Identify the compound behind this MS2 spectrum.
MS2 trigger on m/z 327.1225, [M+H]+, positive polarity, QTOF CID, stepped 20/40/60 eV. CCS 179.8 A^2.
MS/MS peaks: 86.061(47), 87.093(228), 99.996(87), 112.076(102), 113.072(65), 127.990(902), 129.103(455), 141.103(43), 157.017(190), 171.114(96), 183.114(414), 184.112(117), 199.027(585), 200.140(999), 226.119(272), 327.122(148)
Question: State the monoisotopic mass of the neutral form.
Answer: 326.1146
Question: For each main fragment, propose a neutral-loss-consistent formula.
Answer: 200.140 C9H18N3O2+; 199.027 C8H8ClN2O2+; 127.990 C5H3ClNO+
Question: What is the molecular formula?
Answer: C14H19ClN4O3
Question: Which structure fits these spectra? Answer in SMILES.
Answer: CC(=O)N1CCN(C(=O)CCNC(=O)c2cc(Cl)c[nH]2)CC1
